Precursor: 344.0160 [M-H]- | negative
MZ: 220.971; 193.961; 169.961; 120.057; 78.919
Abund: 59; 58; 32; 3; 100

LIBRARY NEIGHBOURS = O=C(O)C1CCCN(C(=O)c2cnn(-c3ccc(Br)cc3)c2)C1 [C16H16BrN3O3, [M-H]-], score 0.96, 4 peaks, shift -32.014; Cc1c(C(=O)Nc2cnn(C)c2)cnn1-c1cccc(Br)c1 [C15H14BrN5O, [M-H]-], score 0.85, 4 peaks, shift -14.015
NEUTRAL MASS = 345.0225
FORMULA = C14H12BrN5O
PRECURSOR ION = C14H11BrN5O-
FRAGMENTS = 220.971 C9H6BrN2-, 78.919 Br-
SMILES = Cn1cc(NC(=O)c2cnn(-c3ccc(Br)cc3)c2)cn1
INSTRUMENT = Bruker timsTOF Pro 2
COLLISION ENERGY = 40 eV
CCS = 178.8
